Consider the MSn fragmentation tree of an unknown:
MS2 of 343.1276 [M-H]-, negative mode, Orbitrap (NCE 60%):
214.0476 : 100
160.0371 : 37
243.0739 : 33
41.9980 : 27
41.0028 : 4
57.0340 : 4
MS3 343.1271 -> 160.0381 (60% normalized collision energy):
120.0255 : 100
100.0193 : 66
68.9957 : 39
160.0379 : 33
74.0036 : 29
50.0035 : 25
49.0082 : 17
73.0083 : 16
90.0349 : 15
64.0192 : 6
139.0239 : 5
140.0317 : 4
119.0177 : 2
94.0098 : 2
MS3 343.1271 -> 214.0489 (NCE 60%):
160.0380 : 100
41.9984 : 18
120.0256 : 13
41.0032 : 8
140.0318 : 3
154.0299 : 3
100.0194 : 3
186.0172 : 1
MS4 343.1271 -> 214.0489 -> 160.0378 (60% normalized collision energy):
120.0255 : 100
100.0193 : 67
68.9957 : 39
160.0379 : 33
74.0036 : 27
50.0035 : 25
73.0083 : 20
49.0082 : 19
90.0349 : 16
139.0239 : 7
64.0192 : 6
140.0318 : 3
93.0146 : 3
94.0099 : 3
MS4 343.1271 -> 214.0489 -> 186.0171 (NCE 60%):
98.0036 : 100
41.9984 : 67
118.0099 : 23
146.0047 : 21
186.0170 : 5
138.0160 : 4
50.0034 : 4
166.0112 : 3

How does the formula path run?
C16H18F3N2O3- -(C9H13NO3)-> C7H5F3N-
C16H18F3N2O3- -(C6H11NO2)-> C10H7F3NO- -(C3H2O)-> C7H5F3N-
C16H18F3N2O3- -(C6H11NO2)-> C10H7F3NO- -(C2H4)-> C8H3F3NO-
Question: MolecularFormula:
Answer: C16H19F3N2O3
Question: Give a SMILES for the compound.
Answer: CC(C)(C)OC(=O)N1CC(C(=O)Nc2cccc(C(F)(F)F)c2)C1
